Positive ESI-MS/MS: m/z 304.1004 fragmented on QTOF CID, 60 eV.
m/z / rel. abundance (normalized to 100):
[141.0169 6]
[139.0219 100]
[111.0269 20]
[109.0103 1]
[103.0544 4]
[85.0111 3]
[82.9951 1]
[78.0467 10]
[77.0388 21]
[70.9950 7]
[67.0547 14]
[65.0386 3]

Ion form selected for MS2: [M+H]+. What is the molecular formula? C16H17NO3S. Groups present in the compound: carboxylic acid; amide; benzene ring; thiophene. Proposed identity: 3-[(3,5-dimethylthiophen-2-yl)formamido]-2-phenylpropanoic acid. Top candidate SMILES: C(=O)(NCC(C(=O)O)c1ccccc1)c1sc(C)cc1C.
